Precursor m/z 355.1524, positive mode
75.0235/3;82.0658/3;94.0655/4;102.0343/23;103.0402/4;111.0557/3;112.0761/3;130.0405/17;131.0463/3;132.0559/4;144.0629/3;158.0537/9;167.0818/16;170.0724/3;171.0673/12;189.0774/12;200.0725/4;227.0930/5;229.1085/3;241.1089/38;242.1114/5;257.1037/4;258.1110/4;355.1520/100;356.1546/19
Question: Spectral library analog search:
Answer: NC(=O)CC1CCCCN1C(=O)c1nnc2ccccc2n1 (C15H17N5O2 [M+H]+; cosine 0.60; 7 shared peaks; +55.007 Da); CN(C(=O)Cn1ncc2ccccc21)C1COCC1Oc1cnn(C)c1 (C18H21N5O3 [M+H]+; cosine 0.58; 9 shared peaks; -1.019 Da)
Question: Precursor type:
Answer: [M+H]+
Question: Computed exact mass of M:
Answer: 354.1440
Question: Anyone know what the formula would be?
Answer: C17H18N6O3
Question: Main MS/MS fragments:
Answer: 241.1089 C13H13N4O+, 189.0774 C9H9N4O+, 171.0673 C9H7N4+, 167.0818 C8H11N2O2+, 130.0405 C7H4N3+
Question: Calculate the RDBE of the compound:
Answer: 12
Question: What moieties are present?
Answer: amide; benzene ring; pyrazole
Question: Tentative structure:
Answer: c12ccccc1nc(C(=O)N(C)C1COCC1Oc1cnn(C)c1)nn2
Question: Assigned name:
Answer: N-methyl-N-[(3S,4S)-4-[(1-methyl-1H-pyrazol-4-yl)oxy]oxolan-3-yl]-1,2,4-benzotriazine-3-carboxamide
Question: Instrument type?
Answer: Bruker timsTOF Pro 2
Question: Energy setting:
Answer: stepped 20/40/60 eV
Question: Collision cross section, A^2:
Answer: 179.2
